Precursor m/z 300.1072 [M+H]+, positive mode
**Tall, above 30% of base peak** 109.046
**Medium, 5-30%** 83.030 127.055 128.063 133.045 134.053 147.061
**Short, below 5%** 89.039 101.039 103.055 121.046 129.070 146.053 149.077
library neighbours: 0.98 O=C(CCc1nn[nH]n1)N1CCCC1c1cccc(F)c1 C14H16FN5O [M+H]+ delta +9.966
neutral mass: 299.0991
formula: C14H18FNO3S
smiles: CCS(=O)(=O)CC(=O)N1CCCC1c1cccc(F)c1
name: 2-(ethanesulfonyl)-1-[2-(3-fluorophenyl)pyrrolidin-1-yl]ethan-1-one
instrument: Bruker timsTOF Pro 2
collision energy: 60 eV
ccs: 162.2
